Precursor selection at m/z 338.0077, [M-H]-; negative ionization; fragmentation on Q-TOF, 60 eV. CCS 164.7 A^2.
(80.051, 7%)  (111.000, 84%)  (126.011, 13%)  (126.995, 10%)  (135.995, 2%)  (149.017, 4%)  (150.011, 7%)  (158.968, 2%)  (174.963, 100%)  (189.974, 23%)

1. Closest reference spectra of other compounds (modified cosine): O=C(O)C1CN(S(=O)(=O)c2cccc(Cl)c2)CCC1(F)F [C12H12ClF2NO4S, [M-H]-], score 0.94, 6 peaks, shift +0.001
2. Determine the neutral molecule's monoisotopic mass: 339.0144
3. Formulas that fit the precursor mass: C10H6ClF4N5O2 (+1.1 ppm), C12H12ClF2NO4S (+1.8 ppm), C9H14F4NO2PS2 (+3.0 ppm), C9H12ClFN5O2PS (+8.2 ppm), C13H2F5N5O (-8.8 ppm); 112 CHNOPSFCl formulas within 10 ppm
4. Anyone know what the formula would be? C12H12ClF2NO4S
5. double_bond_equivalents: 6
6. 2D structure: C1(C)(NS(=O)(=O)c2cc(Cl)ccc2C(=O)O)CC(F)(F)C1
